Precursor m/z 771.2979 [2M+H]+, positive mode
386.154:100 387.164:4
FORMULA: C20H23N3O3S
INSTRUMENT: Bruker timsTOF Pro 2
COLLISION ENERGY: 20 eV
CCS: 272.3
